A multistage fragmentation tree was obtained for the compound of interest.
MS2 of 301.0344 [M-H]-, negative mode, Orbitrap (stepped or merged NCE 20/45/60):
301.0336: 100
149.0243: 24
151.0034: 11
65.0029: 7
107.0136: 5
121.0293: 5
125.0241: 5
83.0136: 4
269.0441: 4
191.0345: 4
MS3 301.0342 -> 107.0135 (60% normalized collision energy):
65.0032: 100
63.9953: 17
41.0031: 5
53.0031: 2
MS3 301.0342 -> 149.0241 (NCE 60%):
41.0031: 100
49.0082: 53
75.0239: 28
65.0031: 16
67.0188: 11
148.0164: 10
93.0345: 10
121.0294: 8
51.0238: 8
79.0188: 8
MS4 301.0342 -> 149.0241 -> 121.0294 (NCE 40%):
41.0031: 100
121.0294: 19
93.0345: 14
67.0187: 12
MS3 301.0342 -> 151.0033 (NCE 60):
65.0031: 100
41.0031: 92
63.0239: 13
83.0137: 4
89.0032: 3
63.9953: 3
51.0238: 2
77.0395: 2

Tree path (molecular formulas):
C15H9O7- -(C9H6O5)-> C6H3O2-
C15H9O7- -(C7H4O4)-> C8H5O3- -(CO)-> C7H5O2-
C15H9O7- -(C8H6O3)-> C7H3O4-
Formula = C15H10O7
Class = Phenylpropanoids and polyketides / Aurone flavonoids
Smiles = c1(O)cc(O)c2c(c1)OC(=Cc1cc(O)c(O)c(O)c1)C2=O
Name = Bracteatin
Main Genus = Ophiorrhiza
